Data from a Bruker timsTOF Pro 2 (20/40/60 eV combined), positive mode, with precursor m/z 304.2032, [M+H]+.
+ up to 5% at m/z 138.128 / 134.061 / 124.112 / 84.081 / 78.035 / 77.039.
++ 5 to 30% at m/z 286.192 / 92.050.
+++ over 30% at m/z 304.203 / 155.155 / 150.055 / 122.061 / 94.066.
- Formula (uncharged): C17H25N3O2
- 2D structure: Cc1ccn(CC(=O)N2CCCCC2C2CCNC2)c(=O)c1
